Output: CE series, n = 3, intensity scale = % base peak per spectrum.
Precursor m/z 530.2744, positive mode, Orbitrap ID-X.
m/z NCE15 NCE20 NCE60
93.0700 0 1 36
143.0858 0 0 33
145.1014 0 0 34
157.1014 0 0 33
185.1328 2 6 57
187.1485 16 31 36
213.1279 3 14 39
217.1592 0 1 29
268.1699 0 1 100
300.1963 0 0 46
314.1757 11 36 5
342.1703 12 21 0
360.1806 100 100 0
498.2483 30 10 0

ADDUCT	[M+H]+
FRAGMENTS	498.2483 C28H36NO7+, 360.1806 C20H26NO5+, 342.1703 C20H24NO4+, 314.1757 C19H24NO3+, 300.1963 C19H26NO2+, 217.1592 C15H21O+, 213.1279 C15H17O+, 187.1485 C14H19+
FORMULA	C29H39NO8
CLASS	Organic acids and derivatives > Carboxylic acids and derivatives > Amino acids, peptides, and analogues
SMILES	CC=CC=CC=CC(=O)OC1C(OC)C2=C(C(=O)N(C(CCC(=O)O)C(=O)O)C2)C2(C)CCCC(C)(C)C12
